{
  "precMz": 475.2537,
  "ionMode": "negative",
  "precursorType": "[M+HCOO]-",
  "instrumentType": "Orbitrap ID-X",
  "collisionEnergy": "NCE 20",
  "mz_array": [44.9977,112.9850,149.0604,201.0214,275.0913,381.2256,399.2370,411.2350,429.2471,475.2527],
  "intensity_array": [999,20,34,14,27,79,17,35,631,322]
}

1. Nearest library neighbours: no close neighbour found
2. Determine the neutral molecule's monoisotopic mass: 430.2567
3. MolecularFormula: C22H38O8
4. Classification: Carbohydrates and carbohydrate conjugates
5. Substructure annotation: alcohol, methoxy, epoxide
6. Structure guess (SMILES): COC1OC(OC)C(O)(CCC2(C)C(C)CCC3(C)C2CC(O)C(O)C32CO2)C1O
